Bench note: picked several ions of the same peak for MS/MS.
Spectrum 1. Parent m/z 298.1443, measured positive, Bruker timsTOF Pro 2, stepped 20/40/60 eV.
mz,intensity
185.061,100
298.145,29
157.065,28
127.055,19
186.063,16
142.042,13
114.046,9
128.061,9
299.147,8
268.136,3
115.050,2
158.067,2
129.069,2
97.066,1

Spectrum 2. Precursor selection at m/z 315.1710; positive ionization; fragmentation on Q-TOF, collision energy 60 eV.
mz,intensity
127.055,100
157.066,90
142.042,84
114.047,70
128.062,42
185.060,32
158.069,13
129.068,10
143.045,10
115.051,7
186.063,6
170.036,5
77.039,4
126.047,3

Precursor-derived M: 314.1636 from 298.1443 as [M+H-NH3]+; 314.1637 from 315.1710 as [M+H]+.
Composition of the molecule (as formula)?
C18H22N2O3
Major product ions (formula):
from the [M+H]+ precursor, 185.060 C12H9O2+, 157.066 C11H9O+, 142.042 C10H6O+, 127.055 C10H7+, 114.047 C9H6+
2D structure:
COc1ccc(C(=O)NCC2(N)CCOCC2)c2ccccc12
